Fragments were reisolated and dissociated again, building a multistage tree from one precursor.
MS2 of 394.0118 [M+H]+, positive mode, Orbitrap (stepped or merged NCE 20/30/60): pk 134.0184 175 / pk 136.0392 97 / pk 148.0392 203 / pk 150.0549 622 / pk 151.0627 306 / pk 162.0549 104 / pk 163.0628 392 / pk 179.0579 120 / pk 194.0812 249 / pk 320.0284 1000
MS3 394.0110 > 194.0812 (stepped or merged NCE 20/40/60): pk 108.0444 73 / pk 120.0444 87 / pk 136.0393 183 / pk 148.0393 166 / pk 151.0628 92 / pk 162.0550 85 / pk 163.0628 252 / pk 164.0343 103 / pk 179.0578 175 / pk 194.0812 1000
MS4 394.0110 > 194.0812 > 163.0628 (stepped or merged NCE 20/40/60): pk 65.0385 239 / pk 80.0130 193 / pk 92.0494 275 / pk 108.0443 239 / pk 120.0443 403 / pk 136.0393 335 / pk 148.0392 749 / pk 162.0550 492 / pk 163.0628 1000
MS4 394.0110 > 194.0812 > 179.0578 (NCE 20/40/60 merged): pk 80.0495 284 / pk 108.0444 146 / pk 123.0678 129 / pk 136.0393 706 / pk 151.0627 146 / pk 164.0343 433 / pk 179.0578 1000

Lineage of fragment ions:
C17H17BrNO3S+ -(C7H5BrS)-> C10H12NO3+ -(CH3O)-> C9H9NO2+
C17H17BrNO3S+ -(C7H5BrS)-> C10H12NO3+ -(CH3)-> C9H9NO3+
1. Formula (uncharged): C17H16BrNO3S
2. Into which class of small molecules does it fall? Benzenoids > Benzene and substituted derivatives > Methoxybenzenes
3. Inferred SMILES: COc1ccc(N2C(=O)CSC2c2cccc(Br)c2)c(OC)c1
